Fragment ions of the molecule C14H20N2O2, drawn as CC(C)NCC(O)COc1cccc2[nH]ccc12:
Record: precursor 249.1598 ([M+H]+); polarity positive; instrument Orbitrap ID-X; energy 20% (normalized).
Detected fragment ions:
72.0807 6, 74.0600 4, 98.0964 6, 116.1070 53, 134.0602 2, 146.0601 7, 172.0758 17, 249.1599 100
